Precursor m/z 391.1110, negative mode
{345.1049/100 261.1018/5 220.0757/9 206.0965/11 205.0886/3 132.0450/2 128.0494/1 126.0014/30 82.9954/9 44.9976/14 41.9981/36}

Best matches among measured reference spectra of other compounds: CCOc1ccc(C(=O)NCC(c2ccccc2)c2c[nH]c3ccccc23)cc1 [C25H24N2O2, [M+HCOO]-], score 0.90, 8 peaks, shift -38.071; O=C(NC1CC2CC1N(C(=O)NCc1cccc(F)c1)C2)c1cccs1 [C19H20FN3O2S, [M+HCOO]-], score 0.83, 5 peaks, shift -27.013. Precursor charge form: [M+HCOO]-. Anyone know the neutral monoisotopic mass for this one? 346.1140. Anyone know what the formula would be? C21H18N2OS. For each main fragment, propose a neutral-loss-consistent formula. 345.1049 C21H17N2OS-; 206.0965 C15H12N-; 126.0014 C5H4NOS-; 82.9954 C4H3S-; 41.9981 CNO-. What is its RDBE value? 14. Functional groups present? amide, benzene ring, indole, thiophene. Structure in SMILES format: O=C(NCC(c1ccccc1)c1c[nH]c2ccccc12)c1cccs1. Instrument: Orbitrap ID-X, MSn scans merged into one pseudo-MS2. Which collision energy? stepped or merged NCE 15/20/40/60.
